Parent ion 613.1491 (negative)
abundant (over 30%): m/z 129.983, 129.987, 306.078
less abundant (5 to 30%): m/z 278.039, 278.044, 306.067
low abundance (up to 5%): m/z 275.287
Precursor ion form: [2M-H]-. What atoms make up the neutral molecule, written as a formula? C14H14FN3O2S. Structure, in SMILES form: O=S(=O)(c1cn[nH]c1)N1CC2(CCC2)c2c(F)cccc21. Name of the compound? 4'-fluoro-1'-(1H-pyrazole-4-sulfonyl)-1',2'-dihydrospiro[cyclobutane-1,3'-indole]. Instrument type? Bruker timsTOF Pro 2. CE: 60 eV. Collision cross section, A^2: 234.0.
